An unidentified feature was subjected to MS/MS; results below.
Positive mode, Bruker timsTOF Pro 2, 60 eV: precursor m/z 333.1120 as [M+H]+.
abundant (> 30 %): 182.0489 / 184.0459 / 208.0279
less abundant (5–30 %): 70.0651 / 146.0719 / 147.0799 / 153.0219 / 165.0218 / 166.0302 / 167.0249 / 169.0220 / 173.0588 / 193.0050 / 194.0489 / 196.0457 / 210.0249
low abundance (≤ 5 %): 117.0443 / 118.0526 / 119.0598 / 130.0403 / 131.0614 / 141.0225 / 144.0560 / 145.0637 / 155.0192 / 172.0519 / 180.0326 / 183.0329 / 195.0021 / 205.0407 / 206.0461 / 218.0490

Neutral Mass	332.1040
Precursor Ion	C16H18ClN4O2+
Fragments	208.0279 C9H7ClN3O+; 194.0489 C9H9ClN3+; 182.0489 C8H9ClN3+; 167.0249 C10H3N2O+; 146.0719 C8H8N3+
Diagnostic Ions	70.0651 = pyrrolinium (proline/pyrrolidine immonium)
Formula	C16H17ClN4O2
Rdbe	10
Groups	amide, lactam, benzene ring, imidazole, aryl chloride
Smiles	C(=O)(Nc1nc2cc(Cl)ccc2n1C)C1CC(=O)N(C2CC2)C1
